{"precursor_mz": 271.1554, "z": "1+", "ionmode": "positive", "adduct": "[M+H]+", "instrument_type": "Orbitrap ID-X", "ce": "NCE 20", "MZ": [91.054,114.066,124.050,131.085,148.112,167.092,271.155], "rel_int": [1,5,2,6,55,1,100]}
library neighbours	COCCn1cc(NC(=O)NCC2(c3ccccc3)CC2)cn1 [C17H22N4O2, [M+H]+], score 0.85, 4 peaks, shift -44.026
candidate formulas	C15H18N4O (+0.2 ppm), C15H26S2 (+2.0 ppm), C12H19FN4O2 (-4.0 ppm); 6 CHNOPSFCl formulas within 5 ppm
formula	C15H18N4O
fragments	148.112 C10H14N+, 131.085 C10H11+
smiles	Cc1nc(CC(=O)N2Cc3ccccc3CC2C)n[nH]1
